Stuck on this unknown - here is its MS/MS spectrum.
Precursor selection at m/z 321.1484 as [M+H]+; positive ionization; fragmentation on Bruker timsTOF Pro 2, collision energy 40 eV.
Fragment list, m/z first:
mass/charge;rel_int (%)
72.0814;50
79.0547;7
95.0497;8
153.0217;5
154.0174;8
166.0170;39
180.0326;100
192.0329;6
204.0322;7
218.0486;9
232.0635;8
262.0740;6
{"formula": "C16H21ClN4O", "groups": "tertiary amine, aniline nitrogen, nitrile, pyridine, pyrrolidine, aryl chloride", "smiles": "CCN(C)CC12COCC1CN(c1ncc(C#N)cc1Cl)C2"}
